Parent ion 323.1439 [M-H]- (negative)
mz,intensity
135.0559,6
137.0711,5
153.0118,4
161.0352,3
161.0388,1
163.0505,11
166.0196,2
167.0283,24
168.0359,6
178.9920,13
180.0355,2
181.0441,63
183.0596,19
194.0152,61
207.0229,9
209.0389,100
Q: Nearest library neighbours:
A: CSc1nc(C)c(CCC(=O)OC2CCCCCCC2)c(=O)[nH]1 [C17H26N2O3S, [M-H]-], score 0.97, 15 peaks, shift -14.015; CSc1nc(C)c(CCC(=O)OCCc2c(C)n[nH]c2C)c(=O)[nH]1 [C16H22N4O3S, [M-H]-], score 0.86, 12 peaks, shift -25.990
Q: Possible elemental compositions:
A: C24H20O (-0.7 ppm), C9H24N8OS2 (-0.8 ppm), C16H24N2O3S (+1.3 ppm), C13H22F6O2 (-3.8 ppm), C10H25N6O2PS (+4.5 ppm); 40 CHNOPSFCl formulas within 10 ppm
Q: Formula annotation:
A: C16H24N2O3S
Q: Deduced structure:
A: CSc1nc(C)c(CCC(=O)OC2CCCCCC2)c(=O)[nH]1
Q: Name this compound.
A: cycloheptyl 3-[4-methyl-2-(methylsulfanyl)-6-oxo-1,6-dihydropyrimidin-5-yl]propanoate
Q: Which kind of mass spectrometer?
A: Bruker timsTOF Pro 2
Q: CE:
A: 40 eV
Q: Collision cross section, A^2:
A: 176.7
